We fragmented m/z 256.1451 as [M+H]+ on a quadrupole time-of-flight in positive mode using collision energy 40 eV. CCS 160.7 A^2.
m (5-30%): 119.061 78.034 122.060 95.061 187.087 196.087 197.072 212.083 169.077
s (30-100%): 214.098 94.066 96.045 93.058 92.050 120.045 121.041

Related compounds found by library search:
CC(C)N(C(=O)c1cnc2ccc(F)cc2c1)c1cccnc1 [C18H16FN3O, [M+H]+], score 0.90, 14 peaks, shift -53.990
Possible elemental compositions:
C15H17N3O (+2.6 ppm), C7H21N5O3S (+5.1 ppm), C10H17F4N3 (+7.7 ppm); 11 CHNOPSFCl formulas within 10 ppm
Which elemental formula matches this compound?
C15H17N3O
For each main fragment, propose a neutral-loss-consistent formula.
214.098 C12H12N3O+, 94.066 C6H8N+, 93.058 C6H7N+
What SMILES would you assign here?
Cc1cncc(C(=O)N(c2cccnc2)C(C)C)c1
Name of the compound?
5-methyl-N-(propan-2-yl)-N-(pyridin-3-yl)pyridine-3-carboxamide
